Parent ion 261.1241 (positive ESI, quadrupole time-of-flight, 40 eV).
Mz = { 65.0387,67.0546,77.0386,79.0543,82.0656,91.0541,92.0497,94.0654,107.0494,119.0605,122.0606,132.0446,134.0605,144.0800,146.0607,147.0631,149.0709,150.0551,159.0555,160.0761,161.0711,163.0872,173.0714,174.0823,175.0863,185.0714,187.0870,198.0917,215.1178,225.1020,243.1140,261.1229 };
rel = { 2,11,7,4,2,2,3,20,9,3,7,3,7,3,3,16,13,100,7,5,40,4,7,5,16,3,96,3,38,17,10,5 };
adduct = [M+H]+
formula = C14H16N2O3
smiles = c1cc(C)cc2nc(N3CCCC(C(=O)O)C3)oc12
